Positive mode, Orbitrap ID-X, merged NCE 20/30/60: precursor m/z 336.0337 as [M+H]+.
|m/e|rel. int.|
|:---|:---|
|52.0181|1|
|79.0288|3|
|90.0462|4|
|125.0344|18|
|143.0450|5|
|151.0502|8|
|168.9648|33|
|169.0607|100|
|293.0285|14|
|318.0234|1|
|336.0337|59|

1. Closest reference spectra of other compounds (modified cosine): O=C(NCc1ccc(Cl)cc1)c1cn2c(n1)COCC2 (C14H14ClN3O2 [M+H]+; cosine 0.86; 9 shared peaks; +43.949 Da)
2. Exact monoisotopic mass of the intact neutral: 335.0269
3. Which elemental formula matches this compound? C14H14BrN3O2
4. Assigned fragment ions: 168.9648 C7H6Br+; 151.0502 C7H7N2O2+; 125.0344 C5H5N2O2+
5. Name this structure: N-[(3-BROMOPHENYL)METHYL]-5H,6H,8H-IMIDAZO[2,1-C][1,4]OXAZINE-2-CARBOXAMIDE
6. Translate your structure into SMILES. O=C(NCc1cccc(Br)c1)c1cn2c(n1)COCC2
